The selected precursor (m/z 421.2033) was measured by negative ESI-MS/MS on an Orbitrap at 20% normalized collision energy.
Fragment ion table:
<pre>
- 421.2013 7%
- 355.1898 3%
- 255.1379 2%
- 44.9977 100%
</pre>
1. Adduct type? [M+HCOO]-
2. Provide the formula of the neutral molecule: C22H29FO4
3. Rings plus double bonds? 8
4. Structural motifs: ketone, alcohol, steroid-type tetracycle
5. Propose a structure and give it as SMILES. CC(=O)C1(O)CCC2C3CC(C)C4=CC(=O)C=CC4(C)C3(F)C(O)CC21C
6. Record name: fluorometholone
